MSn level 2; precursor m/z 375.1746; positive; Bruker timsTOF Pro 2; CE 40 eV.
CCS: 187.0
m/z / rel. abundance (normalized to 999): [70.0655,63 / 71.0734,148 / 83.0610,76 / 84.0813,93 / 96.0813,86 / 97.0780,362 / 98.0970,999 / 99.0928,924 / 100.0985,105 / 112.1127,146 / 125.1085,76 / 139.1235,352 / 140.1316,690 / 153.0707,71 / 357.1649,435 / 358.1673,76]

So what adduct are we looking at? [M+H]+. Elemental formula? C20H26N2O3S. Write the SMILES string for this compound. CC(C)(O)CN1CCN(S(=O)(=O)c2ccccc2-c2ccccc2)CC1.
